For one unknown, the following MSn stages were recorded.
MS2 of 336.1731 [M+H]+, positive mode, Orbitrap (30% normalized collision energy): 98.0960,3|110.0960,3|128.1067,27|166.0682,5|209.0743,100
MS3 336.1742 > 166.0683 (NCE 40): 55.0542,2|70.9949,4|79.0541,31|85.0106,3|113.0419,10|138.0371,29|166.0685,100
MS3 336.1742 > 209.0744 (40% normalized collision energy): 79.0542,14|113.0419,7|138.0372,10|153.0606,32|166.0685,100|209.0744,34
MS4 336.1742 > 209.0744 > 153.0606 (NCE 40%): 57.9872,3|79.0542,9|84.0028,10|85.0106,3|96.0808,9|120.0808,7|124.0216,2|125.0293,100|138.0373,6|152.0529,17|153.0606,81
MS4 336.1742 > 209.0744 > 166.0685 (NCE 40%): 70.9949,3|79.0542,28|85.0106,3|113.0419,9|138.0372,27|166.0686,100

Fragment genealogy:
C17H26N3O2S+ -(C8H14N2O2)-> C9H12NS+
C17H26N3O2S+ -(C7H13NO)-> C10H13N2OS+ -(C2H2NO)-> C8H11NS+
C17H26N3O2S+ -(C7H13NO)-> C10H13N2OS+ -(CHNO)-> C9H12NS+
Question: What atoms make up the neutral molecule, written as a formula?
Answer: C17H25N3O2S
Question: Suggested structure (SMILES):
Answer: O=C(NCCc1nc2c(s1)CCCC2)N1CCC2(CCO2)CC1
